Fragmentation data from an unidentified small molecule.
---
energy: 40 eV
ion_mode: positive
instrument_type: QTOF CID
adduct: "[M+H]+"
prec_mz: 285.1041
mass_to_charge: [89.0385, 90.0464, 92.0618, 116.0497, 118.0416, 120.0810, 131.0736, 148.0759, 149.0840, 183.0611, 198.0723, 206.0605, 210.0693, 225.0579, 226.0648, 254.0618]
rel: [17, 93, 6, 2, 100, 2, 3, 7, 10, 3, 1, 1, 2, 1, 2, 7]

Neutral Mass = 284.0961
Formula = C16H13FN2O2
Groups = amide; nitrile; benzene ring; aryl fluoride
Smiles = CNC(=O)c1cccc(COc2cccc(F)c2C#N)c1
Name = 3-[(2-cyano-3-fluorophenoxy)methyl]-N-methylbenzamide
